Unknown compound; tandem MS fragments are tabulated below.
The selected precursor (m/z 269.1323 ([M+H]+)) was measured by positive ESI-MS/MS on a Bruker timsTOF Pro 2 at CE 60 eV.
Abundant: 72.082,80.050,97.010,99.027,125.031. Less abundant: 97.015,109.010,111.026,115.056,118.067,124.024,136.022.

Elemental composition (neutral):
C13H20N2O2S
Structural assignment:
CC(C)C(N)C(=O)N1CCOC(c2cccs2)C1
